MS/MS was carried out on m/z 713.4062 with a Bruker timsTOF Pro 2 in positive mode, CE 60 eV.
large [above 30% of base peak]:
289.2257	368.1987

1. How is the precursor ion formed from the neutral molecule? [2M+Na]+
2. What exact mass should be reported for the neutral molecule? 345.2086
3. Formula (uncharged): C16H31N3O3S
4. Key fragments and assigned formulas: 289.2257 C16H30N2NaO+
5. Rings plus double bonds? 3
6. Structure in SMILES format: CC(C)CC1(C)CCN(C(=O)C2CCN(S(N)(=O)=O)CC2)CC1
7. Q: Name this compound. 4-[4-methyl-4-(2-methylpropyl)piperidine-1-carbonyl]piperidine-1-sulfonamide
